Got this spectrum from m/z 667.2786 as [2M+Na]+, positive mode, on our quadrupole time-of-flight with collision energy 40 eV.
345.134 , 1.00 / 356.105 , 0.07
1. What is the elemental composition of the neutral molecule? C15H19FN4O3
2. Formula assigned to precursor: C30H38F2N8NaO6+
